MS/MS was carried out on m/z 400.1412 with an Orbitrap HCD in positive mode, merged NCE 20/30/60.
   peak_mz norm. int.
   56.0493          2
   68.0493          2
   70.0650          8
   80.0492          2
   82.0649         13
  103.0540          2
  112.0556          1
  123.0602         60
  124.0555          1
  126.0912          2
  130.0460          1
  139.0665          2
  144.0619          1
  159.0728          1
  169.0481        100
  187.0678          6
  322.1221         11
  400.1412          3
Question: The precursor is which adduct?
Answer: [M+H]+
Question: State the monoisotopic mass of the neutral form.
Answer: 399.1341
Question: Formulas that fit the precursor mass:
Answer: C19H26FNO3S2 (+0.3 ppm), C17H20F3N5OS (-0.4 ppm), C18H22FNO8 (+2.5 ppm), C21H22ClN3O3 (-2.6 ppm), C14H27ClN3O6P (+3.3 ppm); 67 CHNOPSFCl formulas within 5 ppm
Question: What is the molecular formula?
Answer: C17H20F3N5OS
Question: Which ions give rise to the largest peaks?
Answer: 169.0481 C9H10FS+; 123.0602 C8H8F+; 70.0650 C4H8N+
Question: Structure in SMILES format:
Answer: CSCc1cc(F)ccc1CNC(=O)c1nnn(C2CCNC2)c1C(F)F
